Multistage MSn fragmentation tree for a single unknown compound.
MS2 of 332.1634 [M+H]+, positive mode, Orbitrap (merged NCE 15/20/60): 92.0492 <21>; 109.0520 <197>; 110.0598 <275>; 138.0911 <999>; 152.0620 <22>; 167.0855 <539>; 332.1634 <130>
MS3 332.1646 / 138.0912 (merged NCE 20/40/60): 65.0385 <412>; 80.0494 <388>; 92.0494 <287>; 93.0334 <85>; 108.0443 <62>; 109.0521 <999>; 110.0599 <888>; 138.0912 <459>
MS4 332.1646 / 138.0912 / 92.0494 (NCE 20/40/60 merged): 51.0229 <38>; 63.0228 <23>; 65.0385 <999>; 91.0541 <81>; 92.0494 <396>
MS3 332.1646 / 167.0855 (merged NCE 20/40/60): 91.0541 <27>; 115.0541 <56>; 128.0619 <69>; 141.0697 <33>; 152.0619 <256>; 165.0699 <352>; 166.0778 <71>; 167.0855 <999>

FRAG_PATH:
C22H22NO2+, minus C14H10O gives C8H12NO+, minus C2H6O gives C6H6N+
C22H22NO2+, minus C9H11NO2 gives C13H11+
1. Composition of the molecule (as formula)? C22H21NO2
2. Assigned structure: CCOc1ccccc1NC(=O)Cc1ccc(-c2ccccc2)cc1
